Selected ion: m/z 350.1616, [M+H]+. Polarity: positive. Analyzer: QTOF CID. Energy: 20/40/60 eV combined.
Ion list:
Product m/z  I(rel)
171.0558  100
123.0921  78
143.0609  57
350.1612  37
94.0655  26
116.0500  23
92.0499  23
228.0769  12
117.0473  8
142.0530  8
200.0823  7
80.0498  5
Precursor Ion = C19H20N5O2+
Formula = C19H19N5O2
Rdbe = 13
Smiles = CN(Cc1cccnc1)C(=O)CNC(=O)c1cccc(-n2cccn2)c1
Name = N-methyl-2-{[3-(1H-pyrazol-1-yl)phenyl]formamido}-N-[(pyridin-3-yl)methyl]acetamide
